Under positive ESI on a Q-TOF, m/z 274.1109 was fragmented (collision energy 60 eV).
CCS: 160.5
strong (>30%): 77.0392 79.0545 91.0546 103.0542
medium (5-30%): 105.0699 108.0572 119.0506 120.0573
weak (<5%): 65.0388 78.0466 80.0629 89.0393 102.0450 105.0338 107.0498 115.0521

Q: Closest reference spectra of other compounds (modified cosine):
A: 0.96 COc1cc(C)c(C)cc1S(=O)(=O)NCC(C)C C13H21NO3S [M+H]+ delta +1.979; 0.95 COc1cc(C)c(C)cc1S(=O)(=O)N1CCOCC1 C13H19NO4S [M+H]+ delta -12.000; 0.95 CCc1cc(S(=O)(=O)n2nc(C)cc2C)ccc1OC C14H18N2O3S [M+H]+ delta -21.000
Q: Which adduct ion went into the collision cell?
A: [M+H]+
Q: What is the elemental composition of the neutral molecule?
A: C12H19NO4S
Q: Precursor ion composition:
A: C12H20NO4S+
Q: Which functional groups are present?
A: alcohol; methoxy; sulfonamide; benzene ring
Q: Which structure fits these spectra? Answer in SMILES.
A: c1(C)cc(OC)c(S(=O)(=O)NCC(C)O)cc1C
Q: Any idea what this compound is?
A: N-(2-hydroxypropyl)-2-methoxy-4,5-dimethylbenzene-1-sulfonamide
